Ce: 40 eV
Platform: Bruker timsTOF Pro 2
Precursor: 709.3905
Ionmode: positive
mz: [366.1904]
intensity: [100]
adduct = [2M+Na]+
formula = C18H25N5O2
fragments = 366.1904 C18H25N5NaO2+
